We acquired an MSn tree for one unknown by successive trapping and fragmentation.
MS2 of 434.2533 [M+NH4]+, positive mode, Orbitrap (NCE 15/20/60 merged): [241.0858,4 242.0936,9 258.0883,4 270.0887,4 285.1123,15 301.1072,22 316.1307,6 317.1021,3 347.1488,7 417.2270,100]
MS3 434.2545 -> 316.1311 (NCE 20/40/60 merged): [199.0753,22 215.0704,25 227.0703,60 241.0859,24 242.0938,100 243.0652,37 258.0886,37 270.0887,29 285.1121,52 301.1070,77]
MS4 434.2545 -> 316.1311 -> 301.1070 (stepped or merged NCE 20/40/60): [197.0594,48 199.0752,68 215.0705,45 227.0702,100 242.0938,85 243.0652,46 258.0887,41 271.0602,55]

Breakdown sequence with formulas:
C24H36NO6+ -(C6H16NO)-> C18H20O5+ -(CH3)-> C17H17O5+
formula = C24H32O6
name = schisandrin A
smiles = COc1cc2c(c(OC)c1OC)-c1c(cc(OC)c(OC)c1OC)CC(C)C(C)C2
